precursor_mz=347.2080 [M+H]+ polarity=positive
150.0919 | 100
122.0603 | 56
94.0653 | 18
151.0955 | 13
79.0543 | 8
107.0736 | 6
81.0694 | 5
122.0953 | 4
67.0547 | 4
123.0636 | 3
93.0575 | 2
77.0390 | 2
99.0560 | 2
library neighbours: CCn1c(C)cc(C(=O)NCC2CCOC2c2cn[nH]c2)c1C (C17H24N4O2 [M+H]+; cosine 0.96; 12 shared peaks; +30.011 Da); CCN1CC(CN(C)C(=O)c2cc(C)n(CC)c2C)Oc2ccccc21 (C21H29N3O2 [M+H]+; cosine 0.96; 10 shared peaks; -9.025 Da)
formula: C18H26N4O3
smiles: CN(C(=O)c1cc(C)n(CC)c1C)C1COCC1Oc1cnn(C)c1
instrument: Bruker timsTOF Pro 2
collision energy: 60 eV
ccs: 183.0
